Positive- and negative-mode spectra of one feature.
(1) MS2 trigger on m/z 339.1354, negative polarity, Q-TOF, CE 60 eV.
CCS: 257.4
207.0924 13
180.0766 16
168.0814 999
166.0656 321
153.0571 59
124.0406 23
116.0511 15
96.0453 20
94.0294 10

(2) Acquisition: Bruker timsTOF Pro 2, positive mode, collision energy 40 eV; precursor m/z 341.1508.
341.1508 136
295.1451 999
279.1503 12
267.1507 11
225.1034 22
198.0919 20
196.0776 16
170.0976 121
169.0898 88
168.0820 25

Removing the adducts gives 340.1427 from 339.1354 as [M-H]-; 340.1435 from 341.1508 as [M+H]+.
Formula: C19H20N2O4. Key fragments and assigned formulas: from the [M-H]- precursor, 168.0814 C12H10N-, 166.0656 C12H8N-. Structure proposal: O=C(c1cc(C2CC2)nc2ccccc12)N1CCCC(O)(C(=O)O)C1.
